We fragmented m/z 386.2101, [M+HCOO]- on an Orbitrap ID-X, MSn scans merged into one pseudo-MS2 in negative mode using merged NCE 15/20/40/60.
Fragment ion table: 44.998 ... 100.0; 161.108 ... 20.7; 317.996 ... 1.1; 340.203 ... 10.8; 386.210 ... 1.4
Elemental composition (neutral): C20H27N3O2
Compound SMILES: c1ccc(N2CCCC2)c(NC(=O)NC2C3CCOC3C23CCC3)c1
